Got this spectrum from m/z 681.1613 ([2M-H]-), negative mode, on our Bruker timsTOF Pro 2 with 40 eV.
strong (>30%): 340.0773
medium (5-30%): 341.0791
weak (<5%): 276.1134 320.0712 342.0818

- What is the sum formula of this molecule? C14H16FN3O4S
- Key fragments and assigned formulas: 340.0773 C14H15FN3O4S-
- Canonical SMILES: O=C1CC2CCC(CN1)N2C(=O)c1ccc(S(N)(=O)=O)c(F)c1
